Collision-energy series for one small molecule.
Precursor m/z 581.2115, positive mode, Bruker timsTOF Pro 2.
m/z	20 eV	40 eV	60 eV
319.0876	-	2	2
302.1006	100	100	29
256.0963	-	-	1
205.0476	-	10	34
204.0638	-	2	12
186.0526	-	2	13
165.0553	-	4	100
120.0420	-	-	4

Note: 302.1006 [C14H17NNaO5+] is the top peak at low CE, replaced by 165.0553 [C9H9O3+] once the energy is high.
Question: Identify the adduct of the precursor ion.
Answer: [2M+Na]+
Question: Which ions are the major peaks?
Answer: 302.1006 C14H17NNaO5+, 204.0638 C9H11NNaO3+, 186.0526 C9H9NNaO2+, 165.0553 C9H9O3+
Question: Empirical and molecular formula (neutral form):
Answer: C14H17NO5
Question: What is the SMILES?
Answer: COc1ccc(C(=O)NC2(C(=O)O)CCC2)c(OC)c1
